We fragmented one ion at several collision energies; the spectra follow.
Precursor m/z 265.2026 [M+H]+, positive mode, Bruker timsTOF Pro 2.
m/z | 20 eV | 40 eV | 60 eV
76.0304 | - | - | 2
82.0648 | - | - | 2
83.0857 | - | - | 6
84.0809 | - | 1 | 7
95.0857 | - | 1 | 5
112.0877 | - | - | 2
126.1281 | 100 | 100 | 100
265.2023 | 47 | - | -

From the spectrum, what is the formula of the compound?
C14H24N4O
Which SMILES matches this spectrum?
Cc1cc(NC(=O)CN2CCCCCCC2)n(C)n1
